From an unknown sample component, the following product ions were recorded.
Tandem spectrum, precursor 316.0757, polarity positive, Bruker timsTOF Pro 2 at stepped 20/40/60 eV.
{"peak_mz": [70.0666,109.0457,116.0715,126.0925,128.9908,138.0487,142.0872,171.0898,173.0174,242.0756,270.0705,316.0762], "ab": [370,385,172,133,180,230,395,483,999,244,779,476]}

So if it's [M+H]+, the molecule itself is 316.0757 - 1.0073 = 315.0684 Da.
Of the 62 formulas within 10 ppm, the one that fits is C14H15ClFNO4 (+3.4 ppm, RDBE 7).
Interpreting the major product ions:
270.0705 C13H14ClFNO2+, loss of formic acid (or H2O + CO) (CH2O2)
242.0756 C12H14ClFNO+, loss of C2H2O3
173.0174 C8H7ClFO+, loss of C6H9NO3
171.0898 C8H13NO3+, loss of C6H3ClFO
142.0872 C7H12NO2+, loss of C7H4ClFO2
109.0457 C7H6F+, loss of C7H10ClNO4; fluorobenzyl
70.0666 C4H8N+, loss of C10H8ClFO4; pyrrolinium (proline/pyrrolidine immonium)
Structure: CC(Oc1ccc(F)cc1Cl)C(=O)N1CCCC1C(=O)O (C14H15ClFNO4).
